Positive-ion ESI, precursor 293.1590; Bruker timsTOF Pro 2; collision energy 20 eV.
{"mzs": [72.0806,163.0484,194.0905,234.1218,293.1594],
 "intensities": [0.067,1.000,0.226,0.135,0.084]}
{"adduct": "[M+H]+", "formula": "C12H19F3N4O", "smiles": "CCCC(N)C(=O)N(C)Cc1cn(C)nc1C(F)(F)F", "name": "2-amino-N-methyl-N-{[1-methyl-3-(trifluoromethyl)-1H-pyrazol-4-yl]methyl}pentanamide"}
